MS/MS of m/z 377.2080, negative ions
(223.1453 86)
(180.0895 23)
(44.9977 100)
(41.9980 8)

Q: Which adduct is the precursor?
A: [M+HCOO]-
Q: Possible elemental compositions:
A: C19H28N2O3 (-0.6 ppm), C14H29ClN6O (+2.0 ppm), C13H29N6O2P (+2.5 ppm), C12H28N8OS (-2.7 ppm); 10 CHNOPSFCl formulas within 5 ppm
Q: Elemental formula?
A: C19H28N2O3
Q: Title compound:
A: benzyl 1-[(cyclohexylamino)carbonyl]-2-methylpropylcarbamate
Q: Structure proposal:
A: CC(C)C(NC(=O)OCc1ccccc1)C(=O)NC1CCCCC1
Q: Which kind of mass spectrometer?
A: Orbitrap ID-X
Q: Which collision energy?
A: NCE 15/20/60 merged
